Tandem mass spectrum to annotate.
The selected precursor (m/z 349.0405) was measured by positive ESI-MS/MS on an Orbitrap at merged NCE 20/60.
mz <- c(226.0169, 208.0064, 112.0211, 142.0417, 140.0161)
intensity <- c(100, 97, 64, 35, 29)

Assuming [M+H]+, subtracting the adduct gives 349.0405 - 1.0073 = 348.0332 Da for the neutral.
Mass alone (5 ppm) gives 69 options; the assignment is C16H13ClN2O3S, error -0.9 ppm, RDBE 11.
Given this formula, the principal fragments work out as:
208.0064 C9H6NO3S+, loss of C7H8ClN
142.0417 C7H9ClN+, loss of C9H5NO3S
140.0161 C6H6NOS+, loss of C10H8ClNO2
Structural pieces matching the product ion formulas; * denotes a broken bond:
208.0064 *C(=O)c1c(O)c2sccc2n(C)c1=O
142.0417 *Nc1ccc(C)cc1Cl
In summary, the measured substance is Cc1ccc(NC(=O)c2c(O)c3sccc3n(C)c2=O)c(Cl)c1, of composition C16H13ClN2O3S.
